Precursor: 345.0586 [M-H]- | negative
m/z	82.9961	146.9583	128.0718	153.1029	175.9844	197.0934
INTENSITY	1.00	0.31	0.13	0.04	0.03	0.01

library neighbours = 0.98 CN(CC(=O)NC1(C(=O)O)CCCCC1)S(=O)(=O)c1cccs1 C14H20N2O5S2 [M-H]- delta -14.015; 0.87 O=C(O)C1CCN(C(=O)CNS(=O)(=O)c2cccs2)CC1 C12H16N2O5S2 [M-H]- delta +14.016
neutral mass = 346.0657
formula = C13H18N2O5S2
smiles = CN(CC(=O)NC1(C(=O)O)CCCC1)S(=O)(=O)c1cccs1
instrument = Bruker timsTOF Pro 2
collision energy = 40 eV
ccs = 172.5
